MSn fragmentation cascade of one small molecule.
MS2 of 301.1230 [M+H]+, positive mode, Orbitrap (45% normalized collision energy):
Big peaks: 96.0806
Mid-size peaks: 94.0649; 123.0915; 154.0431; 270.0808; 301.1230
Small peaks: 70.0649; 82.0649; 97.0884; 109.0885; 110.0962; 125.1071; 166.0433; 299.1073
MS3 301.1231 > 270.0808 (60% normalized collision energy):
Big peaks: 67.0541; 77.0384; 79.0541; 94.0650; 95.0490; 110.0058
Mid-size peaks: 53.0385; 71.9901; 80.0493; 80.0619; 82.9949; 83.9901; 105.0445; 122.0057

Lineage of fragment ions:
C14H17N6S+ -(CH5N)-> C13H12N5S+
Formula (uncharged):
C14H16N6S
Propose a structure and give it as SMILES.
CN1CCC(c2nnc3sc(-c4ccncc4)nn23)CC1
